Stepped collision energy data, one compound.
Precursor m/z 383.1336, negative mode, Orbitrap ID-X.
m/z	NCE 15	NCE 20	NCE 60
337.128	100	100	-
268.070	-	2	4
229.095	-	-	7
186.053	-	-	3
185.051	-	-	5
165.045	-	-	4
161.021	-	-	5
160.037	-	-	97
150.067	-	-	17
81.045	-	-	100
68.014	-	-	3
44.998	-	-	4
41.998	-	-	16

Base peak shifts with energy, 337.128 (C16H16F3N4O-) first, then 81.045 (C4H5N2-) at the top of the ramp.
{"adduct": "[M+HCOO]-", "fragments": "337.128 C16H16F3N4O-; 160.037 C7H5F3N-; 150.067 C7H8N3O-; 81.045 C4H5N2-; 41.998 CNO-", "formula": "C16H17F3N4O", "smiles": "N1(C(=O)c2cnc(C)[nH]2)CCN(c2cccc(C(F)(F)F)c2)CC1"}
